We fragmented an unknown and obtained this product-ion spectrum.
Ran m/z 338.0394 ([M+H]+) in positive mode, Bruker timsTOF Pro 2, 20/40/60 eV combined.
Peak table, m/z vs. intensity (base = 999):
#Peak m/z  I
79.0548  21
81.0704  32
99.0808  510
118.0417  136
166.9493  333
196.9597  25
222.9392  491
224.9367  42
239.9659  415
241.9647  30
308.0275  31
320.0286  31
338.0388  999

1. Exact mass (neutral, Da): 337.0314
2. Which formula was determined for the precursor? C15H17BrNO3+
3. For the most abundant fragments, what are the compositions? 239.9659 C9H7BrNO2+; 222.9392 C9H4BrO2+; 99.0808 C6H11O+
4. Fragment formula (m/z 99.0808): C6H11O+
5. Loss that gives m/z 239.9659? C6H10O
6. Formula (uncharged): C15H16BrNO3
7. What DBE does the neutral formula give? 8
8. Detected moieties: amide, benzene ring, furan, aryl bromide
9. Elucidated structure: CC1OCCC1(C)NC(=O)c1cc2cc(Br)ccc2o1
